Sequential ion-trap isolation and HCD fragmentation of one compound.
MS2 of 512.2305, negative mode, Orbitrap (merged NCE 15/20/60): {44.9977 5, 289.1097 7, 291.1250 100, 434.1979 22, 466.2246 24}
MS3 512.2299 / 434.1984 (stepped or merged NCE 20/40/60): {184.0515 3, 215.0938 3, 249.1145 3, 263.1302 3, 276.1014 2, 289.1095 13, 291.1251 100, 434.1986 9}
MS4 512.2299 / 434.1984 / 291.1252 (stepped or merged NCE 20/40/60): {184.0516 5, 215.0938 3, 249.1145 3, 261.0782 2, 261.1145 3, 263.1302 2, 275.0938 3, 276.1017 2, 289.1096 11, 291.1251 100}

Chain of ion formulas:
C29H30N5O4-, minus C2H6O3 gives C27H24N5O-, minus C10H9N gives C17H15N4O-
Adduct	[M+HCOO]-
Formula	C28H29N5O2
Name	N-[2-(1H-INDOL-3-YL)ETHYL]-3-{6-METHOXY-3,4-DIMETHYL-1-PHENYL-1H-PYRAZOLO[3,4-B]PYRIDIN-5-YL}PROPANAMIDE
Smiles	COc1nc2c(c(C)nn2-c2ccccc2)c(C)c1CCC(=O)NCCc1c[nH]c2ccccc12
